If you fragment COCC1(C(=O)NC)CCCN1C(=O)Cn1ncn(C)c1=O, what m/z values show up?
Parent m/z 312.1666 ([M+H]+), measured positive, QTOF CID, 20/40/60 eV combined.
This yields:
82.0652,13% <C5H8N+>
112.0509,100% <C4H6N3O+>
114.0917,77% <C6H12NO+>
126.0916,9% <C7H12NO+>
140.0463,16% <C5H6N3O2+>
253.1301,94% <C11H17N4O3+>
280.1408,31% <C12H18N5O3+>
281.1321,13%
312.1680,8% <C13H22N5O4+>
CCS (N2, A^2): 165.7
